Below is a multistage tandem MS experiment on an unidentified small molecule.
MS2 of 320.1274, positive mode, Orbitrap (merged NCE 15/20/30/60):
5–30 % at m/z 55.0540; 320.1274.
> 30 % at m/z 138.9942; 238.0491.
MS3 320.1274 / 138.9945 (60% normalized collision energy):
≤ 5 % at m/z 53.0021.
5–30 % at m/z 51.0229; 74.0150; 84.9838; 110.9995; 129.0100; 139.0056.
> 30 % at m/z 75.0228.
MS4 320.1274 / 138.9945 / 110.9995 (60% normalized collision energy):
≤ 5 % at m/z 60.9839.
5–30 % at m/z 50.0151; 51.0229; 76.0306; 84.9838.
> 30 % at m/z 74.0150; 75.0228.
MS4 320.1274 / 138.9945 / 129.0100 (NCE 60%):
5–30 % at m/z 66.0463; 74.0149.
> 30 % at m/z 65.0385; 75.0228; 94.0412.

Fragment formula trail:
C15H19ClN5O+, minus C8H15N5 gives C7H4ClO+, minus CO gives C6H4Cl+
1. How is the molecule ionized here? [M+H]+
2. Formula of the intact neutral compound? C15H18ClN5O
3. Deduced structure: O=C(NCc1nnnn1C1CCCCC1)c1ccccc1Cl
